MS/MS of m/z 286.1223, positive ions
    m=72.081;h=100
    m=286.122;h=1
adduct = [M+H]+
formula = C12H19N3O3S
fragments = 72.081 C4H10N+
smiles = Cc1cc(NC(=O)C(N)C(C)C)cc(S(N)(=O)=O)c1
name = (2R)-2-amino-3-methyl-N-(3-methyl-5-sulfamoylphenyl)butanamide
instrument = Bruker timsTOF Pro 2
collision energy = 20/40/60 eV combined
ccs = 180.2
